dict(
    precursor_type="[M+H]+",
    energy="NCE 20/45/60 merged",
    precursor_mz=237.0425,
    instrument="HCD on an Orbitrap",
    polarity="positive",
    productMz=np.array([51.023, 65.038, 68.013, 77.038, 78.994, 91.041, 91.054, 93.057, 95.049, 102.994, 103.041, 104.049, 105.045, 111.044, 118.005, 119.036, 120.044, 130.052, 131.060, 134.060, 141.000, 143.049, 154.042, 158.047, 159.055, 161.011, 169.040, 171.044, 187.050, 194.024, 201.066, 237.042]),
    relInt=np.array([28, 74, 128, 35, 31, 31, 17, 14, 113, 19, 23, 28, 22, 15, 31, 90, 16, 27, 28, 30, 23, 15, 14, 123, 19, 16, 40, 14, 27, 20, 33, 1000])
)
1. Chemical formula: C11H9ClN2O2
2. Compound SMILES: COc1cc(Cl)nn(-c2ccccc2)c1=O
